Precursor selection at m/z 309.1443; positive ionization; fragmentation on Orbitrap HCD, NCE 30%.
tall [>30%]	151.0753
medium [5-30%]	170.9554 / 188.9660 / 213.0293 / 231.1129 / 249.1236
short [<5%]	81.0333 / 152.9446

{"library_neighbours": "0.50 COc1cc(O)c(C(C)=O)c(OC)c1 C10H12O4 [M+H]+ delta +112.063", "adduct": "[M+H]+", "candidate_formulas": "C15H20N2O5 (-0.6 ppm), C11H16F4N6 (-0.8 ppm), C9H21N6O4P (+2.7 ppm), C10H20F4N2O4 (+3.6 ppm), C16H21FN2OS (+3.8 ppm); 15 CHNOPSFCl formulas within 5 ppm", "formula": "C15H20N2O5", "neutral_losses": "C2H4O2 (acetic acid) to 249.1236", "smiles": "COc1cc(CN2CCNC(=O)C2CC(=O)O)cc(OC)c1"}
